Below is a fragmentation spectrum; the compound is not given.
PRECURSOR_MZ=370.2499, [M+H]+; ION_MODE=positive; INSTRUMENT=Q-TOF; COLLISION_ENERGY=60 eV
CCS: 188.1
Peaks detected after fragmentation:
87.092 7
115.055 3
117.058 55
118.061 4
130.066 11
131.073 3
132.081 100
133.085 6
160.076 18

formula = C22H31N3O2
smiles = C1CCCCC1CC(=O)N1CCN(C(=O)C2CCCc3cccnc32)CC1
